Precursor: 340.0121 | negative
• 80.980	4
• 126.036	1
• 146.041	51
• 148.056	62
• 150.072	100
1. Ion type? [M-H]-
2. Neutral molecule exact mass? 341.0192
3. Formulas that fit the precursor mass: C14H12FNO4S2 (+0.6 ppm), C10H8F4N3O4P (+1.5 ppm), C8H15Cl2F2N3O3S (+4.3 ppm), C19H10Cl2FN (+5.7 ppm); 101 CHNOPSFCl formulas within 10 ppm
4. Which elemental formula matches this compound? C14H12FNO4S2
5. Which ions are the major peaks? 150.072 C9H9FN-, 148.056 C9H7FN-, 80.980 C4HS-
6. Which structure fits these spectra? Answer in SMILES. O=C(O)c1csc(S(=O)(=O)N2CCCc3ccc(F)cc32)c1
7. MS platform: Bruker timsTOF Pro 2
8. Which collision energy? 60 eV
9. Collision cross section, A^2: 180.8
